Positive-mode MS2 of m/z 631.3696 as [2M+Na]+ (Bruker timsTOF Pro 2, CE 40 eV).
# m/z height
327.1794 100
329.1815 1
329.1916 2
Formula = C16H24N4O2
Fragments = 327.1794 C16H24N4NaO2+
